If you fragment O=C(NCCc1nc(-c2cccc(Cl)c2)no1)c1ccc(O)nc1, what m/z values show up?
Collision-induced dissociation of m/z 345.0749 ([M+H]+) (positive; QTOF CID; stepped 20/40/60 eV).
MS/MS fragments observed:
big peaks (30-100%): 122.024 [C6H4NO2+]. mid-size peaks (5-30%): 94.029 [C5H4NO+], 139.051 [C6H7N2O2+], 207.032 [C10H8ClN2O+]. small peaks (0-5%): 345.075 [C16H14ClN4O3+], 224.059 [C10H11ClN3O+], 66.034 [C4H4N+], 193.061.
